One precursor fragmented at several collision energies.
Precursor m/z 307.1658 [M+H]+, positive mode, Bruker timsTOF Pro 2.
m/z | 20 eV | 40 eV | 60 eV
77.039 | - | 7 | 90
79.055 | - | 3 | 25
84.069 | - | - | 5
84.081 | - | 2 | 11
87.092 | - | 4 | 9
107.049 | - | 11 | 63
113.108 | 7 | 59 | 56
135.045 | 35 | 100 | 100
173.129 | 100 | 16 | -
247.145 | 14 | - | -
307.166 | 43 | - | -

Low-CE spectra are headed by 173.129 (C8H17N2O2+); high-CE spectra are headed by 135.045 (C8H7O2+).
Question: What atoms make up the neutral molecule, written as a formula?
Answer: C16H22N2O4
Question: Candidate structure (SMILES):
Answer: Cc1ccc(C(=O)N2CCN(C(C)CC(=O)O)CC2)c(O)c1
